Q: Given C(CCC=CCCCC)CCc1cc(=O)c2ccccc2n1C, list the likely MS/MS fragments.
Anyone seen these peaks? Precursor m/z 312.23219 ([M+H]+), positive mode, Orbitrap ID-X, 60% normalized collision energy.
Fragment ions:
132.05711; 3 | 158.06025; 3 | 159.06804; 10 | 173.08384; 45 | 186.09167; 100 | 187.09947; 10 | 200.10725; 7 | 214.12309; 4 | 312.23281; 5
